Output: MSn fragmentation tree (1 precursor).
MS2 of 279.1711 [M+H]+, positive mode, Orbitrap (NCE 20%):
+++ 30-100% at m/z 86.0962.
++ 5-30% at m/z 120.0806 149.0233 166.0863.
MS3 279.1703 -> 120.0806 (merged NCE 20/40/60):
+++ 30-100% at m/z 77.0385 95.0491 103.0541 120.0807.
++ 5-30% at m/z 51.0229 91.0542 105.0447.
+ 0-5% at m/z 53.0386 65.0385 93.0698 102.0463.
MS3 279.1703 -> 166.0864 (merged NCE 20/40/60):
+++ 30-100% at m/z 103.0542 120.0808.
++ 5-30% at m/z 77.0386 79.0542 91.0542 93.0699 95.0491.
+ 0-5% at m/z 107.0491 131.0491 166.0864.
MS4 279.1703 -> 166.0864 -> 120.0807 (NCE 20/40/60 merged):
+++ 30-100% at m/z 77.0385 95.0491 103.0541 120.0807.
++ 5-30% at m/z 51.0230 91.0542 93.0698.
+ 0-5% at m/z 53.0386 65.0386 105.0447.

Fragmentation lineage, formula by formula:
C15H23N2O3+ -(C7H13NO3)-> C8H10N+
C15H23N2O3+ -(C6H11NO)-> C9H12NO2+ -(CH2O2)-> C8H10N+
1. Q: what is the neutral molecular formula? C15H22N2O3
2. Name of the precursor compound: H-leu-phe-oh
3. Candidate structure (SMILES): CC(C)CC(N)C(=O)NC(Cc1ccccc1)C(=O)O
